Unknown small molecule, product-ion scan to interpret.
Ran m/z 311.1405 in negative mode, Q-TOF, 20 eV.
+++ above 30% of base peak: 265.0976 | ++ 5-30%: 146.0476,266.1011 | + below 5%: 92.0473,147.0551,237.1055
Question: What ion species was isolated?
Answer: [M-H]-
Question: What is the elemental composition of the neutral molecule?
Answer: C18H20N2O3
Question: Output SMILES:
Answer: CCOC(=O)C(Cc1ccccc1)NC(=O)c1ccc(C)nc1
